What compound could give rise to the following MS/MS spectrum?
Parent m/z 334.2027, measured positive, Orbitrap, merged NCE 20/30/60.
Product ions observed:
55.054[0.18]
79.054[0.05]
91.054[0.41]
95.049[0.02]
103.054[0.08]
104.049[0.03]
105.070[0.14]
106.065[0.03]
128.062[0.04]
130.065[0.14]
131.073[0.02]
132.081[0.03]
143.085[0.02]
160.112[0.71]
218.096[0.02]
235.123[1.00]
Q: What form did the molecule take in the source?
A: [M+H]+
Q: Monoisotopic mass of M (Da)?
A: 333.1953
Q: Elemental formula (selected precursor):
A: C20H24N5+
Q: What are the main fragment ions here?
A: 160.112 C11H14N+, 91.054 C7H7+, 55.054 C4H7+
Q: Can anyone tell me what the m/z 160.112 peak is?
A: C11H14N+
Q: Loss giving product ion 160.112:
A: C9H10N4
Q: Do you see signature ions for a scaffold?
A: 91.054 = benzyl/tropylium
Q: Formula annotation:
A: C20H23N5
Q: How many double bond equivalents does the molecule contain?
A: 12
Q: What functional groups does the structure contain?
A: benzene ring
Q: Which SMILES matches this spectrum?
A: CCC(C)(N=Cc1ccccc1)c1nnnn1-c1c(C)cccc1C
